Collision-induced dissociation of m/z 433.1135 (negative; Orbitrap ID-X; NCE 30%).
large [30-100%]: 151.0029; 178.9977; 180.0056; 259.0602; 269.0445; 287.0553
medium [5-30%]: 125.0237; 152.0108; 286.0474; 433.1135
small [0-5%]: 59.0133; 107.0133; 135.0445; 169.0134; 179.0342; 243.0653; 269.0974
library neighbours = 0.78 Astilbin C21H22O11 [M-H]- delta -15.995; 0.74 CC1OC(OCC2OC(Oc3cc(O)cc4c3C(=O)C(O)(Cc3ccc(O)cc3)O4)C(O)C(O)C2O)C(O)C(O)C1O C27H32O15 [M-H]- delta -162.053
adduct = [M-H]-
candidate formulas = C16H27N4O4PS2 (-0.8 ppm), C21H22O10 (-1.2 ppm), C25H20ClFN2O2 (+2.4 ppm), C16H19FN10S2 (-2.7 ppm), C10H23F5N6O3S2 (+3.4 ppm); 139 CHNOPSFCl formulas within 5 ppm
formula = C21H22O10
fragments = 269.0445 C15H9O5-; 180.0056 C8H4O5-; 178.9977 C8H3O5-
diagnostic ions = 59.0133 = acetate or sugar cross-ring ion
np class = Shikimates and Phenylpropanoids / Flavonoids
groups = ketone; phenol; alcohol; glycoside; benzene ring
name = Isoengeletin
smiles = CC1OC(OC2C(=O)c3c(O)cc(O)cc3OC2c2ccc(O)cc2)C(O)C(O)C1O
reported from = Vitis vinifera, Smilax glabra, Smilax china, Engelhardia roxburghiana, among others
